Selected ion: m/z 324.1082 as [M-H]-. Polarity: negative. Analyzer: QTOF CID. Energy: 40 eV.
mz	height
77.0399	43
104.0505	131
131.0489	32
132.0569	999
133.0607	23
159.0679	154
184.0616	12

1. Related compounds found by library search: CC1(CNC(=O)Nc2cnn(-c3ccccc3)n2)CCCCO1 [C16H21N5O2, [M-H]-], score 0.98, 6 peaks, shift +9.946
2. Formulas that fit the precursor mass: C14H14F3N5O (+1.3 ppm), C12H19N7S2 (+3.5 ppm), C11H21ClFN5OS (+4.7 ppm), C14H19F4NOS (+9.6 ppm); 47 CHNOPSFCl formulas within 10 ppm
3. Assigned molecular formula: C14H14F3N5O
4. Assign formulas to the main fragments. 159.0679 C8H7N4-; 77.0399 C6H5-
5. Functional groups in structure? urea; benzene ring; trifluoromethyl
6. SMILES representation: O=C(NCC1CC1C(F)(F)F)Nc1cnn(-c2ccccc2)n1
